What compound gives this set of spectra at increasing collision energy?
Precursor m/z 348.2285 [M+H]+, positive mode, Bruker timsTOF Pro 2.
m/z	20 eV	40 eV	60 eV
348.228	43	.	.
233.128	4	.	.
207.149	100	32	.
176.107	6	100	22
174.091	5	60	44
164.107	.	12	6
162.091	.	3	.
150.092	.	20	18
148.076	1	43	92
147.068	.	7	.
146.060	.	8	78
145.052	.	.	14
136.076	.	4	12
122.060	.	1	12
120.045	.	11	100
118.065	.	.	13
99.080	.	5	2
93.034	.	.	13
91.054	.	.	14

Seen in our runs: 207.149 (C12H19N2O+) tops the low-energy scan, 120.045 (C7H6NO+) tops the high-energy scan.
fragments: 207.149 C12H19N2O+, 176.107 C11H14NO+, 174.091 C11H12NO+, 164.107 C10H14NO+, 150.092 C9H12NO+, 148.076 C9H10NO+, 146.060 C9H8NO+, 145.052 C9H7NO+
formula: C19H29N3O3
smiles: CCN1CC(CN(C)C(=O)NC(C)C2CCCO2)Oc2ccccc21
name: 1-[(4-ethyl-3,4-dihydro-2H-1,4-benzoxazin-2-yl)methyl]-1-methyl-3-[1-(oxolan-2-yl)ethyl]urea
